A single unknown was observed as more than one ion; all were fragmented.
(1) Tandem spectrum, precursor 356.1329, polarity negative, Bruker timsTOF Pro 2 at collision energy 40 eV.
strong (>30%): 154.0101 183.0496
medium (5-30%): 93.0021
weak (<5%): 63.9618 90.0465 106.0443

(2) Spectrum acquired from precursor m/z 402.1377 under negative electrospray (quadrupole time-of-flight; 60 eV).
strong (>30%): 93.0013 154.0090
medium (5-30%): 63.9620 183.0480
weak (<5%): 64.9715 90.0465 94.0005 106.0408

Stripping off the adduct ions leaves 357.1402 from 356.1329 as [M-H]-; 357.1395 from 402.1377 as [M+HCOO]-.
Which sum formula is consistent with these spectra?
C20H23NO3S
Label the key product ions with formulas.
from the [M-H]- precursor, 183.0496 C9H11O2S-; 154.0101 C7H6O2S-; 93.0021 C2H5O2S-; 90.0465 C7H6-; 63.9618 O2S-
Molecular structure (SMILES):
CCS(=O)(=O)c1cccc(CC(=O)NCc2ccc(C3CC3)cc2)c1
